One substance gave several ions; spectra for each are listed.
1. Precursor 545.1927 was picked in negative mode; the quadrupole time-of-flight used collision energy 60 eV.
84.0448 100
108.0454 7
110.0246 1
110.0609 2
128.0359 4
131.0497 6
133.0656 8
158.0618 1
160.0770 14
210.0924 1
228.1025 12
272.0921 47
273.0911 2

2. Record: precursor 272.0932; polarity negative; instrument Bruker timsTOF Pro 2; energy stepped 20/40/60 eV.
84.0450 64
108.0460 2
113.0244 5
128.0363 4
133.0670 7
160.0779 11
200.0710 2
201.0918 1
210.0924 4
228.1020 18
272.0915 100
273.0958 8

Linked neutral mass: 273.1000 from 545.1927 as [2M-H]-; 273.1005 from 272.0932 as [M-H]-
FORMULA	C15H15NO4
FRAGMENTS	from the [2M-H]- precursor, 272.0921 C15H14NO4-; 228.1025 C14H14NO2-; 160.0770 C10H10NO-; 133.0656 C9H9O-; 84.0448 C4H6NO-
SMILES	Cc1c(CNC(=O)C2CC2C(=O)O)oc2ccccc12
NAME	2-{[(3-methyl-1-benzofuran-2-yl)methyl]carbamoyl}cyclopropane-1-carboxylic acid
